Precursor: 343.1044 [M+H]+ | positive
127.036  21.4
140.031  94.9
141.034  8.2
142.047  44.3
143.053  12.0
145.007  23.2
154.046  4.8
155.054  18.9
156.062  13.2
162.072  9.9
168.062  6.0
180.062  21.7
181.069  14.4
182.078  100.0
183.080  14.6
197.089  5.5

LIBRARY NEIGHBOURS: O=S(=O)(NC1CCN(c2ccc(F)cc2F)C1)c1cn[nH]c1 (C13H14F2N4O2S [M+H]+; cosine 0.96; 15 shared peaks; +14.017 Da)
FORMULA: C14H16F2N4O2S
PRECURSOR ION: C14H17F2N4O2S+
FRAGMENTS: 182.078 C10H10F2N+, 142.047 C7H6F2N+, 140.031 C7H4F2N+
SMILES: Cn1cc(S(=O)(=O)NC2CCN(c3ccc(F)cc3F)C2)cn1
INSTRUMENT: Bruker timsTOF Pro 2
COLLISION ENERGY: 40 eV
CCS: 172.2
